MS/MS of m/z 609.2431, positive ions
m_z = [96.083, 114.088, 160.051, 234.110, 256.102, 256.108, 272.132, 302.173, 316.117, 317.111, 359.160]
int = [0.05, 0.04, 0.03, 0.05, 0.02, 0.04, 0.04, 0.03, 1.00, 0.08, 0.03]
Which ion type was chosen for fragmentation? [2M+Na]+
Elemental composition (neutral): C15H19NO5
What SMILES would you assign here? COC(C(=O)N1CCOC(CC(=O)O)C1)c1ccccc1
Instrument: Bruker timsTOF Pro 2
CE: 60 eV
Collision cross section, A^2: 237.7
